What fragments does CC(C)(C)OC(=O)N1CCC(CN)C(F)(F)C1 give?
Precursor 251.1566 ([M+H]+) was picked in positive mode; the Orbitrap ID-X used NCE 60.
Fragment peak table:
# +, ≤ 5 %
70.0647 81.0569 83.0724 155.0812
# ++, 5–30 %
57.0695 59.0288 67.0538 68.0490 80.0490 82.0647 85.0444 87.0600 91.0538 102.0710 111.0913 114.0710 137.0707 178.0674
# +++, > 30 %
94.0647 134.0773
